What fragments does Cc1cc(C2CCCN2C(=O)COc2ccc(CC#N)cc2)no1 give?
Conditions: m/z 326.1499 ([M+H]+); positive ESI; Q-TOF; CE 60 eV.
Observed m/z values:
small peaks (below 5%): 68.049 [C4H6N+] 78.046 [C6H6+] 82.065 [C5H8N+] 83.073 [C5H9N+] 93.057 [C6H7N+] 94.065 [C6H8N+] 95.061 [C5H7N2+] 122.061 [C7H8NO+] 123.068 [C7H9NO+]. mid-size peaks (5-30%): 70.065 [C4H8N+] 91.055 [C7H7+] 118.066 [C8H8N+] 144.056 146.061 [C9H8NO+]. big peaks (above 30% of base peak): 89.039 [C7H5+] 116.050 [C8H6N+].
